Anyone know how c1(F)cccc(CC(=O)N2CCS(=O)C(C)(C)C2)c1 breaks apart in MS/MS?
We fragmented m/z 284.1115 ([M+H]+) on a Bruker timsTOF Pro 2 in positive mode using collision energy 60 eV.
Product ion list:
mass/charge,Rel. Int. (%),label
77.006,9,C2H5OS+
83.030,20,
109.046,100,C7H6F+
